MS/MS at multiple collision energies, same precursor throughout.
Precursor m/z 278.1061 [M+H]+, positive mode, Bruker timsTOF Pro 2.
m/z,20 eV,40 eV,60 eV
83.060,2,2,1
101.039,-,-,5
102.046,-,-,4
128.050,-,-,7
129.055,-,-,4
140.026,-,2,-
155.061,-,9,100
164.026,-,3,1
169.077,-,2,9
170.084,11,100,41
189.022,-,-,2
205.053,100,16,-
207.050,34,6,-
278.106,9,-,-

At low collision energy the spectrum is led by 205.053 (C11H10ClN2+); at high energy, 155.061 (C10H7N2+) takes over.
{"fragments": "205.053 C11H10ClN2+; 170.084 C11H10N2+; 155.061 C10H7N2+", "formula": "C14H16ClN3O", "smiles": "CCC(=O)NC(c1ccc(Cl)cc1)c1nccn1C"}
